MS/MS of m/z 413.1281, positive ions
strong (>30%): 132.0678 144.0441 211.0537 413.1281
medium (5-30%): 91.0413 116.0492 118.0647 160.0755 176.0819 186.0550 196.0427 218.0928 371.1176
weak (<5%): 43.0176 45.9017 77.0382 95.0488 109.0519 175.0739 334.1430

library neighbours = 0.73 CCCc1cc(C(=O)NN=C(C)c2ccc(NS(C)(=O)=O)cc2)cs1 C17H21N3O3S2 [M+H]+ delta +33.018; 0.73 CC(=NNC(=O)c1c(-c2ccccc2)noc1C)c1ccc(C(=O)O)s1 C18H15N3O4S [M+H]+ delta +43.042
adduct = [M+H]+
formula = C20H20N4O4S
fragments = 211.0537 C9H11N2O2S+, 144.0441 C9H6NO+, 132.0678 C8H8N2+
smiles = CC(=NNC(=O)c1c(-c2ccccc2)noc1C)c1ccc(NS(C)(=O)=O)cc1
instrument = Orbitrap ID-X
collision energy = NCE 20/30/60 merged
